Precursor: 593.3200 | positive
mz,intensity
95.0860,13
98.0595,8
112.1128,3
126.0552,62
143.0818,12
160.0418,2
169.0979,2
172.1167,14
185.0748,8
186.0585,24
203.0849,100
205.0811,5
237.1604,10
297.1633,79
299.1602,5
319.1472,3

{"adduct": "[2M+H]+", "formula": "C15H24N2O2S", "groups": "amide, lactam, thioether", "smiles": "C1(=O)CC(C(=O)N2CCSC3(CCCCC3)C2)CCN1", "name": "4-{1-thia-4-azaspiro[5.5]undecane-4-carbonyl}piperidin-2-one", "instrument": "Bruker timsTOF Pro 2", "collision_energy": "60 eV", "ccs": "238.4"}
